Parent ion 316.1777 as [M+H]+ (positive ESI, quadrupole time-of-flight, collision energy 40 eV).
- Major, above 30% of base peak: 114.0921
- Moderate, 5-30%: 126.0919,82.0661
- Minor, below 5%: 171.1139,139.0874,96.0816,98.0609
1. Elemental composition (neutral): C16H21N5O2
2. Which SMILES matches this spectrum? COCC1(C(N)=O)CCCN1Cc1ncnn1-c1ccccc1
